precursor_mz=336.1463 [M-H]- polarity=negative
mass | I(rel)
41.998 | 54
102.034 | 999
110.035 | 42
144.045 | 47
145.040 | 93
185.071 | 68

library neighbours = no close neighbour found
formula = C18H19N5O2
precursor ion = C18H18N5O2-
diagnostic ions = 41.998 = cyanate
groups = amide; nitrile; benzene ring; pyrrolidine
smiles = CCOc1nccnc1N1CCC(NC(=O)c2ccc(C#N)cc2)C1
name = 4-CYANO-N-[1-(3-ETHOXYPYRAZIN-2-YL)PYRROLIDIN-3-YL]BENZAMIDE
instrument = Orbitrap ID-X
collision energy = NCE 45%
